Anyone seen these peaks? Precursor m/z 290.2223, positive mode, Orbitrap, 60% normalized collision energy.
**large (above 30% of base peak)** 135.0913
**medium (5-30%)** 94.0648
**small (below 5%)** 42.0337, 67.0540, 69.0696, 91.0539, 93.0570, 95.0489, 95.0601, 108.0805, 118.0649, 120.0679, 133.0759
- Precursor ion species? [M+H]+
- What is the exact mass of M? 289.2154
- Formula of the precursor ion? C17H28N3O+
- Which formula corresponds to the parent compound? C17H27N3O
- Groups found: amide; pyrazole
- Putative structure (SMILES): Cn1ncc2c1CCCC2NC(=O)C1CCCC(C)(C)C1
